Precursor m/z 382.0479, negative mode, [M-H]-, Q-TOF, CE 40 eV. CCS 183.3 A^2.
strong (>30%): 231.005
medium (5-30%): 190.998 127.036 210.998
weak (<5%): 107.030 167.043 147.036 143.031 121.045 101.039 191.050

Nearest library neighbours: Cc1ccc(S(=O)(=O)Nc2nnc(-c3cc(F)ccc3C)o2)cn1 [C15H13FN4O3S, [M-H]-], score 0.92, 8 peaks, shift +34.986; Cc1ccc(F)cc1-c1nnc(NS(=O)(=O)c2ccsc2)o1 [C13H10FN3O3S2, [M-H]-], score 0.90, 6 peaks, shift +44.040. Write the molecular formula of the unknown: C16H12F3N3O3S. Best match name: 3-(difluoromethyl)-N-[5-(5-fluoro-2-methylphenyl)-1,3,4-oxadiazol-2-yl]benzene-1-sulfonamide. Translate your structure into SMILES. c1cc(F)cc(-c2nnc(NS(=O)(=O)c3cccc(C(F)F)c3)o2)c1C.
